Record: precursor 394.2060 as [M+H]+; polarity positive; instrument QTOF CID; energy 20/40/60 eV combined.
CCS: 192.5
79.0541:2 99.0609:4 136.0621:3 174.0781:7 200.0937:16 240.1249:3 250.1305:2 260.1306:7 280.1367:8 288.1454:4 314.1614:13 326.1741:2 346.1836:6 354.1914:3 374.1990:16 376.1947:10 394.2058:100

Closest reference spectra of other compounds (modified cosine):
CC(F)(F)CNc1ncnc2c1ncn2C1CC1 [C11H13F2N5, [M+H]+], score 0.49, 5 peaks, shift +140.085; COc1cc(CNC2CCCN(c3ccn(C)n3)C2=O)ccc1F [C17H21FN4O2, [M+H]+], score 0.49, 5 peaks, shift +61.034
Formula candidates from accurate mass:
C19H25F2N5O2 (+2.8 ppm), C17H31NO9 (-2.9 ppm), C24H25F2N3 (-7.5 ppm), C17H33ClN3O3P (+10.0 ppm); 64 CHNOPSFCl formulas within 10 ppm
Predicted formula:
C19H25F2N5O2
Formula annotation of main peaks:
376.1947 C19H24F2N5O+; 374.1990 C19H25FN5O2+; 314.1614 C16H20N5O2+
What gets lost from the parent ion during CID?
H2O (water) to 376.1947, FH (hydrogen fluoride) to 374.1990
Are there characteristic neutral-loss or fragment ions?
136.0621 = protonated adenine
Top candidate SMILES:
OC1(Cn2cnc3c(N4C5CCCC4CC(F)(F)C5)ncnc32)CCOCC1
